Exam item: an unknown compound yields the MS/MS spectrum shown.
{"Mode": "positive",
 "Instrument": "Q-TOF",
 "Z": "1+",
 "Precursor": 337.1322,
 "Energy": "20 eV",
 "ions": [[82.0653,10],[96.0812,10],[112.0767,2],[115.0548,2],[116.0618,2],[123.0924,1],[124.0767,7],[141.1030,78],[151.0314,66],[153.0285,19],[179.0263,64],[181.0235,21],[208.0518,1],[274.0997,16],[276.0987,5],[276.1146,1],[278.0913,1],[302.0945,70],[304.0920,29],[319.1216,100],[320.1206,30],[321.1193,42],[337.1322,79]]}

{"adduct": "[M+H]+", "formula": "C17H21ClN2O3", "groups": "amide; alcohol; benzene ring; piperidine; aryl chloride", "smiles": "NC(=O)CC1(O)CCCN(C(=O)C2(c3cccc(Cl)c3)CC2)C1"}
